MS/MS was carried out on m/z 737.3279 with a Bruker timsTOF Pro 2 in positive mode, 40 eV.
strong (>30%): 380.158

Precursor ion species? [2M+Na]+
Which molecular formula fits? C19H23N3O4
IHD? 10
